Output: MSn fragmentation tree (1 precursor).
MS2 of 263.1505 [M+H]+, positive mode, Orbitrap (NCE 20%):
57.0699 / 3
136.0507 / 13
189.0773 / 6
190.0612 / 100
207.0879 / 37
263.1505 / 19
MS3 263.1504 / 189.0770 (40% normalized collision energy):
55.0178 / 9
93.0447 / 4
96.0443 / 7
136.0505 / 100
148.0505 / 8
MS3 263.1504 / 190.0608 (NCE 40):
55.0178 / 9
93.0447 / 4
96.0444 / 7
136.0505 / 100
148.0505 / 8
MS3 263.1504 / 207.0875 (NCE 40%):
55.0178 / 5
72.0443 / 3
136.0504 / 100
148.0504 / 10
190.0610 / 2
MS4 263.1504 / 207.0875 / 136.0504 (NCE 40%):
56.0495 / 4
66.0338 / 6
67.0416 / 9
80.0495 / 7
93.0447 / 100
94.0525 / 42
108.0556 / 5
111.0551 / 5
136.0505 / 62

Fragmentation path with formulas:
C13H19N4O2+, minus C4H10O gives C9H9N4O+
C13H19N4O2+, minus C4H11N gives C9H8N3O2+
C13H19N4O2+, minus C4H8 gives C9H11N4O2+, minus C3H5NO gives C6H6N3O+
Q: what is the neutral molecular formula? C13H18N4O2
Molecular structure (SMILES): CC(C)(C)NC(=O)CCn1nc2ccccn2c1=O
